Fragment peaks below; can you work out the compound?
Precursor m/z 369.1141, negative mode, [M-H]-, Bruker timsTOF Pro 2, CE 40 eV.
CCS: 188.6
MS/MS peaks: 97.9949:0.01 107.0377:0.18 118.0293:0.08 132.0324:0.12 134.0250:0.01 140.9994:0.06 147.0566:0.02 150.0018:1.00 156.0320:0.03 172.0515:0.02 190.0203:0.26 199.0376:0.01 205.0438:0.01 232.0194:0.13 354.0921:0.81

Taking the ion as [M-H]-, the neutral mass is 369.1141 + 1.0073 = 370.1214 Da.
Formula: C17H18N6O2S, +0.5 ppm, RDBE 12 (one of 119 candidates at 10 ppm).
Observed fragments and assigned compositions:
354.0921 C16H14N6O2S-, loss of a methyl radical (CH3)
232.0194 C10H6N3O2S-, loss of C7H11N3
190.0203 C7H4N5S-, loss of C10H13NO2
107.0377 C4H3N4-, loss of C13H14N2O2S
It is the C17H18N6O2S compound drawn as COc1ccc(Nc2nc(C(=O)NCc3nncn3C3CC3)cs2)cc1.
